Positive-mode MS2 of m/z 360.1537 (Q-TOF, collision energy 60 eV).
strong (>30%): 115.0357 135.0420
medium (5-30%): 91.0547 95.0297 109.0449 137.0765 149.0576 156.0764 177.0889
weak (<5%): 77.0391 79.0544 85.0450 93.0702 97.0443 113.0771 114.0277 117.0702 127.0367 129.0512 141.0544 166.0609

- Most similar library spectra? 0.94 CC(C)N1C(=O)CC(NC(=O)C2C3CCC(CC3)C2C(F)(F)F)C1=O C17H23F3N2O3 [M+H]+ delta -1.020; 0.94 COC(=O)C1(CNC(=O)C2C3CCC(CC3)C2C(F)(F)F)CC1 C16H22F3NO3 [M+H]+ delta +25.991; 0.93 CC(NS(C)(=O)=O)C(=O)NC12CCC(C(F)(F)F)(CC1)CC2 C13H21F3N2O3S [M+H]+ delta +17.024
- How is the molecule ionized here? [M+H]+
- Calculate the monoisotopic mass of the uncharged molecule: 359.1457
- What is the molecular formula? C16H20F3N3O3
- Suggested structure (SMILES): c1(=O)c(NC(=O)C2C3CCC(CC3)C2C(F)(F)F)cn(C)c(=O)n1C
